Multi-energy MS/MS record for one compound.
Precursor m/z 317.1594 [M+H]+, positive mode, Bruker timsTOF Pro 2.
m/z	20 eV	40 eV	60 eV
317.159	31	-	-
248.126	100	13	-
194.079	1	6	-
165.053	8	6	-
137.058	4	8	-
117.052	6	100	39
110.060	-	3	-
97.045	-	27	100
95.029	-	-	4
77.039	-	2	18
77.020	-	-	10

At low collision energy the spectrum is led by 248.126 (C12H17F3NO+); at high energy, 97.045 (C6H6F+) takes over.
Key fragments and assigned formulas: 248.126 C12H17F3NO+; 117.052 C6H7F2+; 97.045 C6H6F+; 77.039 C6H5+. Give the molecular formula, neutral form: C14H19F3N4O. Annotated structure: O=C(N1CCCC(n2ccnn2)C1)C1(C(F)(F)F)CCCC1.
